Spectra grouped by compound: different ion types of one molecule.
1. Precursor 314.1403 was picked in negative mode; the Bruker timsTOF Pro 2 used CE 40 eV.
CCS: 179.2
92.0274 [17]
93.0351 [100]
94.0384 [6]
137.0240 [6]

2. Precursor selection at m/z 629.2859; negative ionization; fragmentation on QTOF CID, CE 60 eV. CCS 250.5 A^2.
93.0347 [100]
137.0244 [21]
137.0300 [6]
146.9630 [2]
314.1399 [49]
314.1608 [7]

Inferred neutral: 315.1476 from 314.1403 as [M-H]-, 315.1466 from 629.2859 as [2M-H]-
Identify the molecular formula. C18H21NO4. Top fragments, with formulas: from the [M-H]- precursor, 137.0240 C7H5O3-; 93.0351 C6H5O-; 92.0274 C6H4O-. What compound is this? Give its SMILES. O=C(O)c1ccc(OCCNC(=O)C2CC3CC2C2CC32)cc1. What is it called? 4-[2-({tricyclo[3.2.1.0,2,4]octan-6-yl}formamido)ethoxy]benzoic acid.
